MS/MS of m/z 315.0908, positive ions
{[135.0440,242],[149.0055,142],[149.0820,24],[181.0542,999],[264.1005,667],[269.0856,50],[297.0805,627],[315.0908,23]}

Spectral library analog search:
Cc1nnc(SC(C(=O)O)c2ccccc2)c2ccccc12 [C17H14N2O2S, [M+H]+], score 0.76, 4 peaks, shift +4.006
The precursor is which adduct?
[M+H]+
State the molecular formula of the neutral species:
C15H14N4O2S
Moieties:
carboxylic acid; thioether; benzene ring; pyrimidine
Translate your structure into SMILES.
Cc1cc(C)n2nc(SCc3ccccc3C(=O)O)nc2n1
MS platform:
Orbitrap ID-X
Collision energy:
NCE 30%
